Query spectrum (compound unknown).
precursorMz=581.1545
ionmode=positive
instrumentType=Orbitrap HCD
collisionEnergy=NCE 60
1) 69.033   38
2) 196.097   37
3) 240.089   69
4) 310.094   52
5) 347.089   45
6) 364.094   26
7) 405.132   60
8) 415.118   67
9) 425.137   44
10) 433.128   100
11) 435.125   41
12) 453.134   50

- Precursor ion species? [M+H]+
- Write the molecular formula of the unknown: C23H26FN6O9P
- Which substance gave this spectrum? Fostamatinib
- Report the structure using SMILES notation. COc1cc(Nc2ncc(F)c(Nc3ccc4c(n3)N(COP(=O)(O)O)C(=O)C(C)(C)O4)n2)cc(OC)c1OC
